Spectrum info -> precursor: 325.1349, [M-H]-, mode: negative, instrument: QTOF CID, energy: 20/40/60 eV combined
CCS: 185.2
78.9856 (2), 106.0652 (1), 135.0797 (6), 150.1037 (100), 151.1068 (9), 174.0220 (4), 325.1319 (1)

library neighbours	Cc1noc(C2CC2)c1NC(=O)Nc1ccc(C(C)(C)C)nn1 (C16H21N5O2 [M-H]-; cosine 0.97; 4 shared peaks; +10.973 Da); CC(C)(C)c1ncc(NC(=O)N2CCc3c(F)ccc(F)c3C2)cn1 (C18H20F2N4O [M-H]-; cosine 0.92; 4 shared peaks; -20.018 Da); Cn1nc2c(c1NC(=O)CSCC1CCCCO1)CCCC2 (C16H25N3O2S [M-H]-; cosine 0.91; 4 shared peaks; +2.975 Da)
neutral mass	326.1413
formula	C14H22N4O3S
rdbe	6
groups	sulfone, urea
smiles	CC1(NC(=O)Nc2ccc(C(C)(C)C)nn2)CCS(=O)(=O)C1
